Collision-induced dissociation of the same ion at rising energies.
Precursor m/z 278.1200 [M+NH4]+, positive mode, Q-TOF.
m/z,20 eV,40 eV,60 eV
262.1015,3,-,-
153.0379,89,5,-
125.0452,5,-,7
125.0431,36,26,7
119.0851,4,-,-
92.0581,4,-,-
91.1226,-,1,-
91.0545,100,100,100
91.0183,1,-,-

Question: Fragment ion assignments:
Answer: 153.0379 C8H9OS+; 125.0431 C7H9S+; 91.0545 C7H7+
Question: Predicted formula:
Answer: C15H16O2S
Question: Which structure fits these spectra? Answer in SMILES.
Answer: S(=O)(=O)(Cc1ccccc1)c1ccc(C)cc1C
